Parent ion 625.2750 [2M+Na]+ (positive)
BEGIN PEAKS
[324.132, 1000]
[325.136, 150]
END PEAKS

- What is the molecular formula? C16H19N3O3
- Fragmentation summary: 324.132 C16H19N3NaO3+
- MS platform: Bruker timsTOF Pro 2
- CE: 20 eV
- CCS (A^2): 246.1
